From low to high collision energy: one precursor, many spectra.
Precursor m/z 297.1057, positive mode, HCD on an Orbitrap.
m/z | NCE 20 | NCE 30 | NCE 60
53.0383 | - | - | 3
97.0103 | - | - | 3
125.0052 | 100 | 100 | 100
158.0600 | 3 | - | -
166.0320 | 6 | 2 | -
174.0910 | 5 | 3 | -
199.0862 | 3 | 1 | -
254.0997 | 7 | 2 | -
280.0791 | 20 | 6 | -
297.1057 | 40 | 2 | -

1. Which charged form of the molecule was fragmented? [M+H-H2O]+
2. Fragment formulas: 280.0791 C17H14NOS+, 125.0052 C6H5OS+
3. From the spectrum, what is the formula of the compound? C17H18N2O2S
4. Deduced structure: Cc1csc(C(=O)NCC(O)c2cn(C)c3ccccc23)c1
